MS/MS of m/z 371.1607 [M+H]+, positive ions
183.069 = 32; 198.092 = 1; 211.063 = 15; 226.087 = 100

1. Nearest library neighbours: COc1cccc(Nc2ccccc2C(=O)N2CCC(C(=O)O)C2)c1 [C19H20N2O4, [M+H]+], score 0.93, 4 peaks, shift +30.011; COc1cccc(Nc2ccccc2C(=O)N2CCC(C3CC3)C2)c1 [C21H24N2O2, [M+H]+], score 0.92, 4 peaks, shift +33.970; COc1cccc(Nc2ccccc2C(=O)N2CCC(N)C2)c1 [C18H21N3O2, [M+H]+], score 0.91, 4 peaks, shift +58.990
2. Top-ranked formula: C20H22N2O5
3. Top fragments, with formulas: 226.087 C14H12NO2+; 211.063 C13H9NO2+; 183.069 C12H9NO+
4. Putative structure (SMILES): COc1cccc(Nc2ccccc2C(=O)N2CCOC(CC(=O)O)C2)c1
5. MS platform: Bruker timsTOF Pro 2
6. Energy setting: 40 eV
7. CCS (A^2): 183.5
